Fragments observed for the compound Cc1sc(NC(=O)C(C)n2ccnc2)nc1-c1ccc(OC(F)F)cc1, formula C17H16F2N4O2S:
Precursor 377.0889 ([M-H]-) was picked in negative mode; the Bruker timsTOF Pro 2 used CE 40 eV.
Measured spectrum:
- (95.026 2%)
- (163.063 100%)
- (228.030 20%) <C10H8F2NOS->
- (254.033 3%)
- (255.041 21%) <C11H9F2N2OS->
- (309.051 3%) <C14H11F2N2O2S->
- (377.088 15%) <C17H15F2N4O2S->
